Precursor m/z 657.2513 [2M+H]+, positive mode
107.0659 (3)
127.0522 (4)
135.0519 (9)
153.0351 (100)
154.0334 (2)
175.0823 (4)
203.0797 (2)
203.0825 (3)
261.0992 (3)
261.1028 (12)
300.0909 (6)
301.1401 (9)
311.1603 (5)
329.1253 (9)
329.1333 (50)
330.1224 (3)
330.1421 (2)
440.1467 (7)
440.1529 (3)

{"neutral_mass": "328.1223", "formula": "C18H17FN2O3", "fragments": "261.1028 C14H14FN2O2+, 153.0351 C8H6FO2+", "rdbe": "11", "groups": "amide, methoxy, benzene ring, aryl fluoride", "name": "N-(4-cyclopropaneamidophenyl)-2-fluoro-4-methoxybenzamide", "smiles": "COc1ccc(C(=O)Nc2ccc(NC(=O)C3CC3)cc2)c(F)c1", "instrument": "Bruker timsTOF Pro 2", "collision_energy": "60 eV", "ccs": "253.8"}
